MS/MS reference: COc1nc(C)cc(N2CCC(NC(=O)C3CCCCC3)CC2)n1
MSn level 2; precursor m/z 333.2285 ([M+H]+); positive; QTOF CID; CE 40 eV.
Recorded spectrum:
strong (>30%): 152.082 [C7H10N3O+] 206.129 [C11H16N3O+] 223.156 [C11H19N4O+] 333.229 [C18H29N4O2+]
medium (5-30%): 83.086 [C6H11+] 123.056 [C6H7N2O+] 140.082 [C6H10N3O+] 178.098 [C9H12N3O+] 194.155 [C12H20NO+]
weak (<5%): 138.067 [C6H8N3O+] 166.098 [C8H12N3O+] 192.114 [C10H14N3O+]
CCS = 190.3
